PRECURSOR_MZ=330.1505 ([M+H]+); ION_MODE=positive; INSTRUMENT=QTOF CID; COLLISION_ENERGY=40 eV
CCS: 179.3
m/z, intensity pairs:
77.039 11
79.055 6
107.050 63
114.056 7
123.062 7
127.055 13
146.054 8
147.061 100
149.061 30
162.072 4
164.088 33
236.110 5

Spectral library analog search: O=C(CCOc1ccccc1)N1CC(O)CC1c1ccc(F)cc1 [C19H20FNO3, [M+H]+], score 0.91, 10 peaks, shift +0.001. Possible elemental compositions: C14H23F4NOS (-1.3 ppm), C19H20FNO3 (+1.5 ppm), C19H23NO2S (-5.2 ppm), C14H18F3N5O (-9.5 ppm), C15H16FN7O (+9.7 ppm); 45 CHNOPSFCl formulas within 10 ppm. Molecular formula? C19H20FNO3. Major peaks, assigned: 164.088 C10H11FN+; 147.061 C10H8F+; 77.039 C6H5+. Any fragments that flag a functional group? 77.039 = phenyl. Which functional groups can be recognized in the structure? amide, alcohol, benzene ring, pyrrolidine, aryl fluoride. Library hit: 1-[2-(3-fluorophenyl)-4-hydroxypyrrolidin-1-yl]-3-phenoxypropan-1-one. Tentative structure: O=C(CCOc1ccccc1)N1CC(O)CC1c1cccc(F)c1.
